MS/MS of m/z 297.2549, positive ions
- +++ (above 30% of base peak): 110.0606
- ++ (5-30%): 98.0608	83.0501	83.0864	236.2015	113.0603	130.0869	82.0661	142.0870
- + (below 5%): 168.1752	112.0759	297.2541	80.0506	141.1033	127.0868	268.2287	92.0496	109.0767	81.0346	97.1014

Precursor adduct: [M+H]+. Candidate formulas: C17H32N2O2 (+4.2 ppm), C22H32 (-9.4 ppm), C10H29FN8O (+9.4 ppm); 4 CHNOPSFCl formulas within 10 ppm. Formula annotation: C17H32N2O2. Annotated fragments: 110.0606 C6H8NO+, 98.0608 C5H8NO+, 83.0501 C5H7O+. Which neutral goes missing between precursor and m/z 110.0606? C11H25NO. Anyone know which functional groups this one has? amide; methoxy; secondary amine; pyrrolidine. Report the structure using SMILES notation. COCC1(C(=O)NC2CC(C)(C)CC(C)(C)C2)CCNC1. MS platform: Bruker timsTOF Pro 2. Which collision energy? 40 eV. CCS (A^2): 184.3.
